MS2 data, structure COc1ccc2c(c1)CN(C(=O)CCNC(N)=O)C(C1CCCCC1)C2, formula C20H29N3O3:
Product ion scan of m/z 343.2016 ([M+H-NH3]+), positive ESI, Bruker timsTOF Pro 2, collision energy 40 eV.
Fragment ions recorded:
83.0858:6[C6H11+] 91.0551:9[C7H7+] 105.0713:4[C8H9+] 121.0657:48[C8H9O+] 123.0806:11[C8H11O+] 132.0577:31[C9H8O+] 135.0810:19[C9H11O+] 147.0810:100[C10H11O+] 150.0916:61[C9H12NO+] 161.0968:27[C11H13O+] 176.0710:20[C10H10NO2+] 187.1134:5[C13H15O+] 204.1017:12[C12H14NO2+] 246.1872:4[C16H24NO+]
CCS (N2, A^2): 187.4
